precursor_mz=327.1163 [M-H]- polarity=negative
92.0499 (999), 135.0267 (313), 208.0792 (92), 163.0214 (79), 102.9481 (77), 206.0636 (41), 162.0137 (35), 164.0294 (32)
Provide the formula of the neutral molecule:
C18H20N2O2S
Give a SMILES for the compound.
CN(C)C(=O)c1cc2c(s1)CCC(C(=O)Nc1ccccc1)C2
Exam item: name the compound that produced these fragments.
N2,N2-DIMETHYL-N5-PHENYL-4,5,6,7-TETRAHYDRO-1-BENZOTHIOPHENE-2,5-DICARBOXAMIDE
Instrument:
Orbitrap ID-X
Energy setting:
NCE 60
